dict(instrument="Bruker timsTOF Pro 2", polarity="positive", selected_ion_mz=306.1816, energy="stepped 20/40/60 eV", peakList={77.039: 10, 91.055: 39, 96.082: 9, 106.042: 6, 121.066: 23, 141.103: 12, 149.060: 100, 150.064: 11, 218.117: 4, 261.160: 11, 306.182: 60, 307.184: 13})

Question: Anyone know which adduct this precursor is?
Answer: [M+H]+
Question: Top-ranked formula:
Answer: C16H23N3O3
Question: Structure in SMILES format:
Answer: O(C)c1cc(C(=O)NC2CCN(CC(N)=O)CC2)ccc1C
